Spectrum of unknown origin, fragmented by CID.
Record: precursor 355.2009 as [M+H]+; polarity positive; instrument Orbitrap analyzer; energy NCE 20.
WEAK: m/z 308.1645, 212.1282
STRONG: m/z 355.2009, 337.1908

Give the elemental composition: C21H26N2O3
State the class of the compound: Eburnan-type alkaloids
Exam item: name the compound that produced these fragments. vincamine
Best-matching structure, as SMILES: CCC12CCCN3CCc4c(n(c5ccccc45)C(O)(C(=O)OC)C1)C32
